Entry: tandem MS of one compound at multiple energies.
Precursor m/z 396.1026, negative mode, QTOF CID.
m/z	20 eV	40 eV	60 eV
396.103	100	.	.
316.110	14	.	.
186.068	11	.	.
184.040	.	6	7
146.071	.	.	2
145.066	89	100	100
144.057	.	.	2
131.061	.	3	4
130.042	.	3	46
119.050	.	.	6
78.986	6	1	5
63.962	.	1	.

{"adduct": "[M-H]-", "fragments": "316.110 C19H14N3O2-, 186.068 C10H8N3O-", "formula": "C20H19N3O4S", "smiles": "c1ccc2c(CS(C)(=O)=O)c(C(=O)NCc3nc4ccccc4n3C)oc2c1", "name": "3-(methanesulfonylmethyl)-N-[(1-methyl-1H-1,3-benzodiazol-2-yl)methyl]-1-benzofuran-2-carboxamide"}
